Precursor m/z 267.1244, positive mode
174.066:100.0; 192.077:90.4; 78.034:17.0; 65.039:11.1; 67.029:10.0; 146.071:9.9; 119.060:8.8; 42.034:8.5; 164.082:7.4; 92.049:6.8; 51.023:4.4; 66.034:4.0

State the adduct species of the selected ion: [M+H]+. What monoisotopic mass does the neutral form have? 266.1168. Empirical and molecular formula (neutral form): C15H14N4O. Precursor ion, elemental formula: C15H15N4O+. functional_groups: amide; benzene ring; pyrazole; pyrimidine. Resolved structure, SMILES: Cc1cc(C)n2ncc(C(=O)Nc3ccccc3)c2n1. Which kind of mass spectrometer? Orbitrap ID-X, MSn scans merged into one pseudo-MS2. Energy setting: NCE 15/20/40/60 merged.
